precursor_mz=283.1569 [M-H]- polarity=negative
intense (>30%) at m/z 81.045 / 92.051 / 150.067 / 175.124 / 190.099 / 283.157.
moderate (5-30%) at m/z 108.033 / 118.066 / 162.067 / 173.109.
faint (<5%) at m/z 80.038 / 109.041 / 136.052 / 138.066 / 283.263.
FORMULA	C16H20N4O
PRECURSOR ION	C16H19N4O-
SMILES	C1CCN(C(=O)c2cn[nH]c2C)CC1Nc1ccccc1
INSTRUMENT	Bruker timsTOF Pro 2
COLLISION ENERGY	40 eV
CCS	173.8
